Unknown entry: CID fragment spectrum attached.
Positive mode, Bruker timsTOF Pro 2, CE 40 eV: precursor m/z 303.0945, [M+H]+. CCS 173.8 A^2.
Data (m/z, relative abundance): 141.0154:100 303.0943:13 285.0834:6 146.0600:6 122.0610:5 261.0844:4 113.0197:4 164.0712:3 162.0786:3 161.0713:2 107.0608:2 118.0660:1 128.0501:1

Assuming [M+H]+, subtracting the adduct gives 303.0945 - 1.0073 = 302.0872 Da for the neutral.
The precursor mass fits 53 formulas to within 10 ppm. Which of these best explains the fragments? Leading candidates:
C11H18N4O2S2 +0.3 ppm, 95%
C16H12F2N2O2 +1.8 ppm, 100%
C13H13F3N2O3 -2.0 ppm, 100%
Fragment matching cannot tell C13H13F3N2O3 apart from C16H12F2N2O2; the correct formula is C16H12F2N2O2 (+1.8 ppm, RDBE 11).
How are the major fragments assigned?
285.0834 C16H11F2N2O+, loss of water (H2O)
261.0844 C14H11F2N2O+, loss of C2H2O
146.0600 C9H8NO+, loss of C7H5F2NO
141.0154 C7H3F2O+, loss of C9H10N2O
113.0197 C6H3F2+, loss of C10H10N2O2
Explained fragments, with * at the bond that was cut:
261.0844 *Cc1cc(NC(=O)c2ccc(F)cc2F)ccc1N*
146.0600 *c1ccc2c(c1)CCC(=O)N2
141.0154 *C(=O)c1ccc(F)cc1F
113.0197 *c1ccc(F)cc1F
Pretty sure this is O=C1CCc2cc(NC(=O)c3ccc(F)cc3F)ccc2N1 - formula checks out as C16H12F2N2O2.
